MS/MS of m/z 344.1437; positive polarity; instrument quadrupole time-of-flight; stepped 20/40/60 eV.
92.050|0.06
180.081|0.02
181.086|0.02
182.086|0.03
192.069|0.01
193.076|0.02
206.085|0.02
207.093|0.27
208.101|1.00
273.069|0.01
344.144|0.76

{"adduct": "[M+H]+", "candidate_formulas": "C18H21N3O2S (+2.8 ppm), C15H25N3O2S2 (-7.0 ppm), C11H24ClFN5O2P (+7.0 ppm); 61 CHNOPSFCl formulas within 10 ppm", "formula": "C18H21N3O2S", "smiles": "CCN(CC)S(=O)(=O)c1ccc(-c2cn3cc(C)ccc3n2)cc1"}
